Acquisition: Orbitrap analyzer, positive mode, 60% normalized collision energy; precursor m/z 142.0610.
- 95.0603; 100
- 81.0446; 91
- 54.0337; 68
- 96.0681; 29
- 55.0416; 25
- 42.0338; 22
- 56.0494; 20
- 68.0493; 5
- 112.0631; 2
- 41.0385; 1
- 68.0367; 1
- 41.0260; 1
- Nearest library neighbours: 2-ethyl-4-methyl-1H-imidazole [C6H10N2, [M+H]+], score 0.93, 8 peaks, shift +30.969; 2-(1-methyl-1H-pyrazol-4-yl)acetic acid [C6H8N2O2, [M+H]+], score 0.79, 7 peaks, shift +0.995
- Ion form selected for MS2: [M+H]+
- Elemental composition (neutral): C5H7N3O2
- Formula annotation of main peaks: 96.0681 C5H8N2+; 95.0603 C5H7N2+; 81.0446 C4H5N2+
- What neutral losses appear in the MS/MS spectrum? NO2 (a nitro radical) to 96.0681
- What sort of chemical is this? Organoheterocyclic compounds > Azoles > Imidazoles
- Putative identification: dimetridazole
- Which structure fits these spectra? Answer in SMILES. Cc1ncc([N+](=O)[O-])n1C
